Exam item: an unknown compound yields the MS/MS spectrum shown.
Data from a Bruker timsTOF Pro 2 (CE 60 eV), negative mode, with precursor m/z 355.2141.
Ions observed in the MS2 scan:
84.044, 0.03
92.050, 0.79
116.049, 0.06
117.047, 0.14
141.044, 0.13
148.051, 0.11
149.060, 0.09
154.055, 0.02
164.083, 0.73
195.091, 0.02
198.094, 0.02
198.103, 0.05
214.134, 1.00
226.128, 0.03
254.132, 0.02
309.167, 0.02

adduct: [M-H]-
formula: C20H28N4O2
smiles: C1CCC(CO)N1CC(=O)Nc1cc(C(C)(C)C)nn1-c1ccccc1
